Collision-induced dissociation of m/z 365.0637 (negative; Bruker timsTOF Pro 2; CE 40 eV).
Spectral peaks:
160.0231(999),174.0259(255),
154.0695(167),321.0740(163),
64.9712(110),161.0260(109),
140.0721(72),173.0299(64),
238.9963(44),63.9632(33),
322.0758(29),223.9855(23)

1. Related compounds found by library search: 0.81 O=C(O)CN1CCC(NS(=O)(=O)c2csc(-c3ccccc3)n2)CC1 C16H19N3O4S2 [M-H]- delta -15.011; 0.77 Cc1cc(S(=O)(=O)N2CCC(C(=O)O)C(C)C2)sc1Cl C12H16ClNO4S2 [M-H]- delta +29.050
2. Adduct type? [M-H]-
3. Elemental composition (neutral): C16H18N2O4S2
4. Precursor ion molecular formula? C16H17N2O4S2-
5. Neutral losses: CO2 (carbon dioxide) to 321.0740
6. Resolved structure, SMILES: O=C(O)CC1CCCN(S(=O)(=O)c2csc(-c3ccccc3)n2)C1
7. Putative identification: 2-{1-[(2-phenyl-1,3-thiazol-4-yl)sulfonyl]piperidin-3-yl}acetic acid
